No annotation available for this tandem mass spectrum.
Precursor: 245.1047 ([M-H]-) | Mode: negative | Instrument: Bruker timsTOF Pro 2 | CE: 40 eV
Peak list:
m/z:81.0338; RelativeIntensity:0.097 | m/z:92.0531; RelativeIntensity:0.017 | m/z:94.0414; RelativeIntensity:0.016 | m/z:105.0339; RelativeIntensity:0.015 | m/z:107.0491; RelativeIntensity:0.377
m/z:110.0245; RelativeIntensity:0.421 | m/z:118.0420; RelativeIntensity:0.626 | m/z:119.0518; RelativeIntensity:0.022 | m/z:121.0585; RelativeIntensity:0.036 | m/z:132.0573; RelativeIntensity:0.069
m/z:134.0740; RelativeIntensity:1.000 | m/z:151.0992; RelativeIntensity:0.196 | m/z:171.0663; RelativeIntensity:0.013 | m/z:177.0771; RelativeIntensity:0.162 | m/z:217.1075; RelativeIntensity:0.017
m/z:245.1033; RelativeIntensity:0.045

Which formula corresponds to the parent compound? C12H14N4O2
Suggested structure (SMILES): O=C(c1ccoc1)N1CCCCC1c1nc[nH]n1
